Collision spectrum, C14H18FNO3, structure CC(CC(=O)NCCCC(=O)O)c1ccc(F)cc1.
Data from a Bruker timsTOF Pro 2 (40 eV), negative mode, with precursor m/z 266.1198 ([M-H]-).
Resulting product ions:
84.0460 8 C4H6NO-
95.0302 31 C6H4F-
101.0400 3 C8H5-
102.0568 100 C4H8NO2-
115.0558 2 C9H7-
121.0455 11 C8H6F-
143.0502 4 C10H7O-
148.0327 32 C9H5FO-
163.0574 16 C10H8FO-
180.0811 5
CCS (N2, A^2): 162.8
